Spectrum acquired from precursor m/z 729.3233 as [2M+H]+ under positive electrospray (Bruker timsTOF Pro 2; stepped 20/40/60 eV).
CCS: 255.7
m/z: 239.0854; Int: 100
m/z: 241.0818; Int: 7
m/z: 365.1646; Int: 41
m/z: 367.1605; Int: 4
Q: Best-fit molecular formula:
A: C17H24N4O3S
Q: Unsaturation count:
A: 8
